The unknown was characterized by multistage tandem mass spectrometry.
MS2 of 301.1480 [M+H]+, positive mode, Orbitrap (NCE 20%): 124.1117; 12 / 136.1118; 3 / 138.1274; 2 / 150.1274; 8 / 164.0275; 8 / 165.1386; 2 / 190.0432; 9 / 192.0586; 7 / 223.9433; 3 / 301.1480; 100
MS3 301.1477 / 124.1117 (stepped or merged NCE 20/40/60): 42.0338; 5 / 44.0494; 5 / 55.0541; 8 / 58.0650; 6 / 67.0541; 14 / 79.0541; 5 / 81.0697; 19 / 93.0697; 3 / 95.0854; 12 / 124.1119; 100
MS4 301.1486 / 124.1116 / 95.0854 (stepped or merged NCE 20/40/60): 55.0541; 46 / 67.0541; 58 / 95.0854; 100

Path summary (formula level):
C16H21N4S+, minus C8H7N3S gives C8H14N+, minus CH3N gives C7H11+
What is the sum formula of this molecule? C16H20N4S. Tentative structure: c1cc2sc(N3CC(N4CC5CCCC5C4)C3)nc2cn1. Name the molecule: 3-{octahydrocyclopenta[c]pyrrol-2-yl}-1-{[1,3]thiazolo[4,5-c]pyridin-2-yl}azetidine.
